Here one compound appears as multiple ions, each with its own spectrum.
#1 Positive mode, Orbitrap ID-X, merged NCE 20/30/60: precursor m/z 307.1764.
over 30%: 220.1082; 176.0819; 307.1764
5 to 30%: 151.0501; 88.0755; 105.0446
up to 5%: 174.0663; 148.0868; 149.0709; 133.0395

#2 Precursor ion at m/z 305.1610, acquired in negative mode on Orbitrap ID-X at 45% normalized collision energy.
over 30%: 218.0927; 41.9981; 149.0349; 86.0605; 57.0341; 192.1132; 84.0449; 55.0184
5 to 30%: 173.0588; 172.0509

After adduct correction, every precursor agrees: 306.1691 from 307.1764 as [M+H]+, 306.1683 from 305.1610 as [M-H]-.
1. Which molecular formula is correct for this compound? C15H22N4O3
2. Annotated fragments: from the [M+H]+ precursor, 220.1082 C11H14N3O2+, 176.0819 C9H10N3O+, 174.0663 C9H8N3O+, 105.0446 C6H5N2+, 88.0755 C4H10NO+
3. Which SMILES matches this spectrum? Cc1nc(N2CCOCC2)ccc1NC(=O)N1CC(CO)C1
